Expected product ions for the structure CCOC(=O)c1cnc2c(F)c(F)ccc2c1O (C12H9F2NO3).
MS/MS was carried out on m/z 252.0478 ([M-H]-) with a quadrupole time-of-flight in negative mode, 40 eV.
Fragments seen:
msms <- data.frame(moz = c(180.0267, 179.0184, 178.0107, 151.0241, 138.0157, 131.0172, 111.0115),
  abundance = c(100, 4, 4, 23, 5, 5, 3))
CCS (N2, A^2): 149.1
